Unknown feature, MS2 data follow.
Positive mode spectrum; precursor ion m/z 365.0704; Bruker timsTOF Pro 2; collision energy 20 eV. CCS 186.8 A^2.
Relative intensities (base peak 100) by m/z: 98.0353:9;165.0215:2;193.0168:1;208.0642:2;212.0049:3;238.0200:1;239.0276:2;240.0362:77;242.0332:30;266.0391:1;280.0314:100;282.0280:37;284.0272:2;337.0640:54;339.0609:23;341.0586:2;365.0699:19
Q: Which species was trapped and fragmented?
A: [M+H]+
Q: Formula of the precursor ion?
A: C13H14ClN8OS+
Q: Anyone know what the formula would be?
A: C13H13ClN8OS
Q: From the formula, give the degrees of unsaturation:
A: 11
Q: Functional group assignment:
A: amide, thioether, benzene ring, aryl chloride
Q: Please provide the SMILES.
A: CCn1c(SCC(=O)Nc2nnn[nH]2)nnc1-c1cccc(Cl)c1
